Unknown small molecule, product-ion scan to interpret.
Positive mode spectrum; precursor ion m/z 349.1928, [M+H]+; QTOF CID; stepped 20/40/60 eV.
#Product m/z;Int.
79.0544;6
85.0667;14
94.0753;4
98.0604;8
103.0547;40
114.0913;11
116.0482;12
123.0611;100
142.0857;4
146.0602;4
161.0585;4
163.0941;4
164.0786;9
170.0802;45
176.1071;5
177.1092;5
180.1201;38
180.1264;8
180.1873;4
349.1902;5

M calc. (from [M+H]+): 349.1928 - 1.0073 = 348.1855 Da
My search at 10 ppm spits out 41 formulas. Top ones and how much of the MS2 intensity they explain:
C19H25FN2O3 +1.7 ppm, 90%
C13H26FN6O2P +4.7 ppm, 91%
C15H21FN8O +9.4 ppm, 92%
Tied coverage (C19H25FN2O3 / C15H21FN8O). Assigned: C19H25FN2O3 | +1.7 ppm | RDBE 8
Main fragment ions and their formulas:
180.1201 C11H15FN+, loss of C8H11NO3
170.0802 C8H12NO3+, loss of C11H14FN
123.0611 C8H8F+, loss of C11H18N2O3
103.0547 C8H7+, loss of C11H19FN2O3
85.0667 C5H9O+, loss of C14H17FN2O2
We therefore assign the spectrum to c1cc(F)cc(CCN(C(=O)CN2CCCCC(O)C2=O)C2CC2)c1, a compound of formula C19H25FN2O3.
